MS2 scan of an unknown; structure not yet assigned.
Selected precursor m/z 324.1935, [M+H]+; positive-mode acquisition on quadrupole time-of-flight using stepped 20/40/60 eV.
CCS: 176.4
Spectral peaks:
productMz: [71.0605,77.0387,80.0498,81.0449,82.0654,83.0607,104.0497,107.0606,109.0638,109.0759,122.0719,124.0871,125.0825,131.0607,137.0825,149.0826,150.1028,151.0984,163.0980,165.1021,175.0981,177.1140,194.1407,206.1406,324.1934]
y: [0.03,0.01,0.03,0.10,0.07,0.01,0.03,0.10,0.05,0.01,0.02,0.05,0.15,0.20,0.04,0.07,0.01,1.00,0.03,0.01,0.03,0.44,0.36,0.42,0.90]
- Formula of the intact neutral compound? C17H21N7
- Which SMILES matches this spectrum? CNc1cc(N2CCN(Cc3nc4ccccc4[nH]3)CC2)ncn1
